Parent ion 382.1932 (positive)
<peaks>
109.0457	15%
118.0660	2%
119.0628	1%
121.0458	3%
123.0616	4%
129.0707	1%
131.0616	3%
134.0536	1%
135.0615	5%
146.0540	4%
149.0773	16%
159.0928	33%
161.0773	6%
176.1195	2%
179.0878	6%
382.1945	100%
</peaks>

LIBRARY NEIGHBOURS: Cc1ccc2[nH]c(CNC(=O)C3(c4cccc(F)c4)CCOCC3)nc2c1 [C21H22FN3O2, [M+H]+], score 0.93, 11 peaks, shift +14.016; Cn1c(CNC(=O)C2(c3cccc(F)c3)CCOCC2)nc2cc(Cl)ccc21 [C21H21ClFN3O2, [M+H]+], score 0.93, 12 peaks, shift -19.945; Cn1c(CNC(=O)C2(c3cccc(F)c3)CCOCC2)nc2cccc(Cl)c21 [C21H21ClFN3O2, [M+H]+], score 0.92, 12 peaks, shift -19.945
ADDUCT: [M+H]+
FORMULA: C22H24FN3O2
FRAGMENTS: 161.0773 C11H10F+; 149.0773 C10H10F+; 109.0457 C7H6F+
DIAGNOSTIC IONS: 109.0457 = fluorobenzyl
SMILES: CCn1c(CNC(=O)C2(c3cccc(F)c3)CCOCC2)nc2ccccc21
INSTRUMENT: Bruker timsTOF Pro 2
COLLISION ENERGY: stepped 20/40/60 eV
CCS: 190.5
